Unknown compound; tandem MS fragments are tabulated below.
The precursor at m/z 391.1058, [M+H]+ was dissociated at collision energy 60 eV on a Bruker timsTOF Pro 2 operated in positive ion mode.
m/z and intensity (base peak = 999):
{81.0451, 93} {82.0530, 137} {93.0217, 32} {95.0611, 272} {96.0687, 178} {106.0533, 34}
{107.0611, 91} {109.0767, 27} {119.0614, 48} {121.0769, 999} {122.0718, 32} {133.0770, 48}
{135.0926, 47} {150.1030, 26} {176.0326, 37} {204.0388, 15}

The [M+H]+ assignment implies a neutral mass of 391.1058 - 1.0073 = 390.0985 Da.
Taking C15H17F3N4O3S from the 177 candidates at 10 ppm (+3.0 ppm error, RDBE 8).
Peak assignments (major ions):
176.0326 C7H5F3NO+, loss of C8H13N3O2S
122.0718 C6H8N3+, loss of C9H10F3NO3S
96.0687 C5H8N2+, loss of C10H10F3N2O3S
82.0530 C4H6N2+, loss of C11H12F3N2O3S
81.0451 C4H5N2+, loss of C11H13F3N2O3S
Which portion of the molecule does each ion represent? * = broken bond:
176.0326 *c1ccc(OCC(F)(F)F)nc1
So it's FC(F)(F)COc1ccc(S(=O)(=O)NCC2CCc3nccn3C2)cn1, which fits C15H17F3N4O3S.
